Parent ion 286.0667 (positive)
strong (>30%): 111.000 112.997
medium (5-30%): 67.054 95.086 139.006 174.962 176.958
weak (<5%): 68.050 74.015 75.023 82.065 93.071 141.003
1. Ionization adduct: [M+H-H2O]+
2. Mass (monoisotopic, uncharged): 303.0696
3. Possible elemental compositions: C10H13N3O8 (-0.9 ppm), C13H18ClNO3S (+1.3 ppm), C11H20ClF2NS2 (+2.0 ppm), C14H13N3O3S (+7.3 ppm), C13H15ClFNO4 (+8.7 ppm); 53 CHNOPSFCl formulas within 10 ppm
4. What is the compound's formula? C13H18ClNO3S
5. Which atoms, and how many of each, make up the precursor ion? C13H17ClNO2S+
6. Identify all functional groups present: alcohol; sulfonamide; benzene ring; aryl chloride
7. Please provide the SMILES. O=S(=O)(NCC(O)C1CCCC1)c1cccc(Cl)c1
8. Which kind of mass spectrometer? Bruker timsTOF Pro 2
9. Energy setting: 40 eV
10. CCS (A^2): 165.7
